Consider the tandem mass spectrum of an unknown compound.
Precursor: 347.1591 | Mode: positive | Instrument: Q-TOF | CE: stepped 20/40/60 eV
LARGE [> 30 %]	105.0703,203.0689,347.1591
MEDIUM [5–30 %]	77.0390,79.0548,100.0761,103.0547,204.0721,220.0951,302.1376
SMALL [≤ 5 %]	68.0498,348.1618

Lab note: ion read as [M+H]+, so M = 347.1591 - 1.0073 = 346.1518 Da.
Mass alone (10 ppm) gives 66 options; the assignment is C16H21F3N2O3, error +4.0 ppm, RDBE 6.
Sub-formulas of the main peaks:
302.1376 C15H19F3NO2+, loss of formamide (or NH3 + CO) (CH3NO)
220.0951 C10H13F3NO+, loss of C6H9NO2
203.0689 C10H10F3O+, loss of C6H12N2O2
105.0703 C8H9+, loss of C8H13F3N2O3
103.0547 C8H7+, loss of C8H15F3N2O3
100.0761 C5H10NO+, loss of C11H12F3NO2
79.0548 C6H7+, loss of C10H15F3N2O3
Pieces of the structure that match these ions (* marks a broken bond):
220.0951 *NCc1ccc(C)cc1OCC(F)(F)F
203.0689 *Cc1ccc(C)cc1OCC(F)(F)F
105.0703 *Cc1ccc(C)cc1*
103.0547 *Cc1ccc(C)cc1*
Formula C16H21F3N2O3 - structure COC1CNC(C(=O)NCc2ccc(C)cc2OCC(F)(F)F)C1.
